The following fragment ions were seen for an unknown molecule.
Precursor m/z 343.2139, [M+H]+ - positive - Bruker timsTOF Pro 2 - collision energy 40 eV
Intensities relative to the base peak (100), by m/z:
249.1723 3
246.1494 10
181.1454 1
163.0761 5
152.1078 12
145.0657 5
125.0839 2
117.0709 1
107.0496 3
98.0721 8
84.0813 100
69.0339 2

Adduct [M+H]+ -> M = 343.2139 - 1.0073 = 342.2066 Da
Accurate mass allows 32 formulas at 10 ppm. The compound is C19H26N4O2 (+3.1 ppm, 9 rings plus double bonds).
The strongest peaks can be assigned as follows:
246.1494 C15H20NO2+, loss of C4H7N3
163.0761 C10H11O2+, loss of C9H16N4
152.1078 C9H14NO+, loss of C10H13N3O
98.0721 C4H8N3+, loss of C15H19NO2
84.0813 C5H10N+, loss of C14H17N3O2; tetrahydropyridinium (piperidine type)
Annotation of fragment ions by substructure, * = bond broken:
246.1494 *C1CCCN(C(=O)CCCOc2ccccc2)C1
163.0761 *C(=O)CCCOc1ccccc1
152.1078 *CCCC(=O)N1CCCC(*)C1
98.0721 *n1nc(C)nc1C
With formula C19H26N4O2, the structure that explains the spectrum is Cc1nc(C)n(C2CCCN(C(=O)CCCOc3ccccc3)C2)n1.
